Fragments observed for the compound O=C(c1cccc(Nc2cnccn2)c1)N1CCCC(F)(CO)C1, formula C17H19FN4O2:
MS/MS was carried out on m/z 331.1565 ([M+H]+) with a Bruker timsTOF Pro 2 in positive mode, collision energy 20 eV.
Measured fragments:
INTENSE, 30-100% at m/z 198.0656 311.1484 331.1586 [C17H20FN4O2+].
MODERATE, 5-30% at m/z 199.0937 293.1438.
FAINT, 0-5% at m/z 249.1076 [C13H14FN2O2+].
